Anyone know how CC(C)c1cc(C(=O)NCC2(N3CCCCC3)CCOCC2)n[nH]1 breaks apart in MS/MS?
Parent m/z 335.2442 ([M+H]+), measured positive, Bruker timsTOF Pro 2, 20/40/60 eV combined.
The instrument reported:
> 137.071;100
> 335.245;94
> 250.156;45
> 86.097;18
> 97.065;13
> 154.098;8
> 220.145;7
> 122.048;5
> 232.145;2
CCS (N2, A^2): 185.8
